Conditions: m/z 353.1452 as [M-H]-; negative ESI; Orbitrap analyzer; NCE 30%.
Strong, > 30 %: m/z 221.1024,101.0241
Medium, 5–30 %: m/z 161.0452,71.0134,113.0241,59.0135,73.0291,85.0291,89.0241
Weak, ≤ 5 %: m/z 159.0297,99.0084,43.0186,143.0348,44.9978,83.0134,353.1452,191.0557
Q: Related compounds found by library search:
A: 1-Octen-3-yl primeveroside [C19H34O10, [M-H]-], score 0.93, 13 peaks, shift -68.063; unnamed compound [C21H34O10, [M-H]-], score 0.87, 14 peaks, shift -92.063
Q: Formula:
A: C14H26O10
Q: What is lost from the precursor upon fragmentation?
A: C5H8O4 (an anhydropentose) to 221.1024
Q: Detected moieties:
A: alcohol, glycoside
Q: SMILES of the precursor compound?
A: CCCOC1OC(CO)C(O)C(O)C1OC1OCC(O)C(O)C1O
